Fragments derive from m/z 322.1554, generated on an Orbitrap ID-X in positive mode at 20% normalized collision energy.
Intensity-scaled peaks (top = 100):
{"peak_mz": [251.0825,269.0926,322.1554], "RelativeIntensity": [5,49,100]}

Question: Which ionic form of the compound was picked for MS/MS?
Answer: [M+H]+
Question: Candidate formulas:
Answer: C12H19N9S (-0.9 ppm), C19H19N3O2 (+1.2 ppm), C9H20FN9OS (-4.5 ppm); 18 CHNOPSFCl formulas within 5 ppm
Question: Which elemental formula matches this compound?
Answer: C19H19N3O2
Question: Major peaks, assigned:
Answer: 251.0825 C15H11N2O2+
Question: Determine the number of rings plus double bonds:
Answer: 12
Question: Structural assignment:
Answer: COc1ccc(-c2c(C(=O)N3CCCC3)nc3ccccn23)cc1
Question: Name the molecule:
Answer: 1-[3-(4-METHOXYPHENYL)IMIDAZO[1,2-A]PYRIDINE-2-CARBONYL]PYRROLIDINE
